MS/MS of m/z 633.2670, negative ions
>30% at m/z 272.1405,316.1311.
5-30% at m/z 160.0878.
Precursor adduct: [2M-H]-
Mass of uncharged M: 317.1376
Elemental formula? C16H19N3O4
Anyone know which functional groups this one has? carboxylic acid, amide, benzene ring, pyrazole
Compound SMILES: O=C(Nc1ccc2cnn(CC)c2c1)C1(C(=O)O)CCOCC1
Exam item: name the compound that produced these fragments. 4-[(1-ethyl-1H-indazol-6-yl)carbamoyl]oxane-4-carboxylic acid
Instrument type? Bruker timsTOF Pro 2
CE: 20 eV
CCS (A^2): 243.5
